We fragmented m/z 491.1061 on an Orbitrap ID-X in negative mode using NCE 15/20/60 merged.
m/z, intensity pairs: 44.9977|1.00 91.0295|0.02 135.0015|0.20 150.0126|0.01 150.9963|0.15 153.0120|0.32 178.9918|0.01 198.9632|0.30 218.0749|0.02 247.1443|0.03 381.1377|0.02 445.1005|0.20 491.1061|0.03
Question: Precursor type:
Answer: [M+HCOO]-
Question: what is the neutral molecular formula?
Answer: C20H22N4O4S2
Question: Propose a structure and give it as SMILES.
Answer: COc1cccc(CNC(=O)C2CCCN(S(=O)(=O)c3cccc4nsnc34)C2)c1
Question: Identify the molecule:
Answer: 1-(2,1,3-benzothiadiazol-4-ylsulfonyl)-N-(3-methoxybenzyl)-3-piperidinecarboxamide
